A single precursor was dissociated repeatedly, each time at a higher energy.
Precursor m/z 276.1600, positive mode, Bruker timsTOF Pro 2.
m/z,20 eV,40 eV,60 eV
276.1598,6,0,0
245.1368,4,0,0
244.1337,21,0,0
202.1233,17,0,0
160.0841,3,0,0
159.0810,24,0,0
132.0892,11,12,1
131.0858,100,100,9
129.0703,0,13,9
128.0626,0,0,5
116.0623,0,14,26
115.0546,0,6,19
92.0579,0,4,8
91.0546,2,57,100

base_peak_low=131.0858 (C10H11+); base_peak_high=91.0546 (C7H7+)
Q: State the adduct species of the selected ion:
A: [M+H]+
Q: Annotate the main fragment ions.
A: 244.1337 C15H18NO2+, 202.1233 C13H16NO+, 159.0810 C11H11O+, 131.0858 C10H11+, 129.0703 C10H9+, 116.0623 C9H8+, 115.0546 C9H7+, 91.0546 C7H7+
Q: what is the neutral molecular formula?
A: C16H21NO3
Q: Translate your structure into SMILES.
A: COC(=O)CC(C)NC(=O)C1(c2ccccc2C)CC1
Q: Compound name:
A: methyl 3-{[1-(2-methylphenyl)cyclopropyl]formamido}butanoate
